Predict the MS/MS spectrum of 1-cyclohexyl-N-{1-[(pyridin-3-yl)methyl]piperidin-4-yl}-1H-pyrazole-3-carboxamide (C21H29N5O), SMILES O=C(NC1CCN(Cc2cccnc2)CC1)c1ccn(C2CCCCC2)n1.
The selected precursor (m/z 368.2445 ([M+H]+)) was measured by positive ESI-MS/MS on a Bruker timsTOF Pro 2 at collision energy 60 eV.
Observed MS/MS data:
high (>30%): 82.0647 [C5H8N+] 92.0494 [C6H6N+] 94.0653 [C6H8N+] 95.0238 [C4H3N2O+]
mid (5-30%): 65.0381 [C5H5+] 175.1229 [C11H15N2+]
CCS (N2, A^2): 191.3
